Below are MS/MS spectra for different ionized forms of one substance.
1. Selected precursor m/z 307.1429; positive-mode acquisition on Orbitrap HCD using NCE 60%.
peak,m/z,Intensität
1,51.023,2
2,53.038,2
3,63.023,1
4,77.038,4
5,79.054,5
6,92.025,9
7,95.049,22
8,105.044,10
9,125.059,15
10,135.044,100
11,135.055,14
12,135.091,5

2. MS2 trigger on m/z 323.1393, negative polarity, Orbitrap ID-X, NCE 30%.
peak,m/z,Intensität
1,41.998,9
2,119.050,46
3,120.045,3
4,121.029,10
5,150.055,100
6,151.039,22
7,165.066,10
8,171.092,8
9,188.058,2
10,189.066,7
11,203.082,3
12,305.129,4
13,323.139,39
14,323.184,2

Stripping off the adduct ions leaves 324.1462 from 307.1429 as [M+H-H2O]+, 324.1466 from 323.1393 as [M-H]-.
Q: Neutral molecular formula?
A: C19H20N2O3
Q: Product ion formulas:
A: from the [M-H]- precursor, 171.092 C11H11N2-, 150.055 C8H8NO2-, 121.029 C7H5O2-, 119.050 C8H7O-, 41.998 CNO-
Q: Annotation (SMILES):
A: CCC1=NN(C(=O)c2ccc(OC)cc2)C(O)(c2ccccc2)C1
